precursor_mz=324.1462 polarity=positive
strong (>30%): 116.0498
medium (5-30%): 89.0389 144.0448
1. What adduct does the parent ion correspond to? [M+H]+
2. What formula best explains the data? C17H17N5O2
3. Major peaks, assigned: 144.0448 C9H6NO+, 116.0498 C8H6N+
4. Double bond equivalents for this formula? 12
5. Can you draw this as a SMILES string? Cn1cc(N2CCC(NC(=O)c3ccc4cc[nH]c4c3)C2=O)cn1
6. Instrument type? Bruker timsTOF Pro 2
7. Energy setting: 60 eV
8. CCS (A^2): 180.0
